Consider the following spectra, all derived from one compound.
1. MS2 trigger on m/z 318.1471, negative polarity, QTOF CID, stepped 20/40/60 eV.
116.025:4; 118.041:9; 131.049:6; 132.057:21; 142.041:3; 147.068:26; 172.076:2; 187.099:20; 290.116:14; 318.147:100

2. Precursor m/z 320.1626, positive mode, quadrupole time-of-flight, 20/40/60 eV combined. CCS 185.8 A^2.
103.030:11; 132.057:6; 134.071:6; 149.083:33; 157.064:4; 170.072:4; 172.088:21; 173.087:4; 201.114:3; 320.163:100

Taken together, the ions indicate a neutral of 319.1544 from 318.1471 as [M-H]-; 319.1553 from 320.1626 as [M+H]+.
Anyone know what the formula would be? C17H17N7
Formula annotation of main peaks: from the [M+H]+ precursor, 172.088 C10H10N3+, 149.083 C7H9N4+, 134.071 C7H8N3+, 132.057 C7H6N3+, 103.030 C6H3N2+
Candidate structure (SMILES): N1(c2ccc(C#N)cn2)CCC(Nc2ccc3nc(C)cn3n2)C1
